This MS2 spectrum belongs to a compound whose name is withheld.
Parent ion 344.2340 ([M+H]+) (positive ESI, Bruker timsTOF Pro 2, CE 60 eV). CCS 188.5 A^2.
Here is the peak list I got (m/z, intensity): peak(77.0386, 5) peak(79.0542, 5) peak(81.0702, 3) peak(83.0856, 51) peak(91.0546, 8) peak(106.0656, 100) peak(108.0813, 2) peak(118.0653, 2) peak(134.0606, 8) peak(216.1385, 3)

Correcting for [M+H]+, the parent compound comes out at 344.2340 - 1.0073 = 343.2267 Da.
Mass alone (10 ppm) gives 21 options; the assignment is C20H29N3O2, error +2.2 ppm, RDBE 8.
Fragment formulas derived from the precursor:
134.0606 C8H8NO+, loss of C12H22N2O
106.0656 C7H8N+, loss of C13H22N2O2
91.0546 C7H7+, loss of C13H23N3O2; benzyl/tropylium
83.0856 C6H11+, loss of C14H19N3O2
79.0542 C6H7+, loss of C14H23N3O2
77.0386 C6H5+, loss of C14H25N3O2; phenyl
So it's CC(=O)N1CCN(Cc2ccccc2NC(=O)C2CCCCC2)CC1, which fits C20H29N3O2.
